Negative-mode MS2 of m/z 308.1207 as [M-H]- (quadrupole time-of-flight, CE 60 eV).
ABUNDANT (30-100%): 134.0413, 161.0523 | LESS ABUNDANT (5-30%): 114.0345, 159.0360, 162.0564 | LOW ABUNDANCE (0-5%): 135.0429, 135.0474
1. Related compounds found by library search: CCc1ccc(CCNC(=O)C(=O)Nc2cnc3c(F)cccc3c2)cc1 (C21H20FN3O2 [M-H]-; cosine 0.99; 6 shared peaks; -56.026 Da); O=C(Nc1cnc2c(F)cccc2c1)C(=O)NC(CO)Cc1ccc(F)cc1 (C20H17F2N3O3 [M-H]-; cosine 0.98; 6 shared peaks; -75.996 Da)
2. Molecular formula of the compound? C18H16FN3O
3. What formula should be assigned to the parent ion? C18H15FN3O-
4. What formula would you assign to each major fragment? 161.0523 C9H6FN2-; 159.0360 C9H4FN2-
5. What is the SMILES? O=C(CCCc1ccccn1)Nc1cnc2c(F)cccc2c1
6. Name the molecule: N-(8-fluoroquinolin-3-yl)-4-(pyridin-2-yl)butanamide
